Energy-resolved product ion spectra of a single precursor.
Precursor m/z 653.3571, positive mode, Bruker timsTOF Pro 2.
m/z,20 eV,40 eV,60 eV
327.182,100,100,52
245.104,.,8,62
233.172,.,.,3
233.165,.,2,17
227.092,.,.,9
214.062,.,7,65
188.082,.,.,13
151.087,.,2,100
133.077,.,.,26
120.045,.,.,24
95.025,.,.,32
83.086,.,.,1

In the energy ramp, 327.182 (C18H23N4O2+) starts as the base peak and 151.087 (C8H11N2O+) ends as it.
{"adduct": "[2M+H]+", "fragments": "327.182 C18H23N4O2+; 245.104 C12H13N4O2+; 233.165 C14H21N2O+; 214.062 C11H8N3O2+; 188.082 C10H10N3O+; 151.087 C8H11N2O+; 133.077 C8H9N2+; 120.045 C7H6NO+", "formula": "C18H22N4O2", "smiles": "CN(C(=O)c1ccc(NC(=O)c2cc[nH]n2)cc1)C1CCCCC1", "name": "N-{4-[cyclohexyl(methyl)carbamoyl]phenyl}-1H-pyrazole-3-carboxamide"}
